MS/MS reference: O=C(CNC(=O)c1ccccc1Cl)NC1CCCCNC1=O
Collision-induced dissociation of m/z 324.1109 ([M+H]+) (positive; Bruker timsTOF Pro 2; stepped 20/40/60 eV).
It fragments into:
│ n │ Mass │ relative abundance │
│ 1 │ 75.022 │ 3 │
│ 2 │ 84.081 │ 71 │
│ 3 │ 111.000 │ 31 │
│ 4 │ 111.091 │ 3 │
│ 5 │ 129.103 │ 100 │
│ 6 │ 138.994 │ 90 │
│ 7 │ 168.022 │ 5 │
│ 8 │ 196.019 │ 2 │
Ion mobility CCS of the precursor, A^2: 175.6
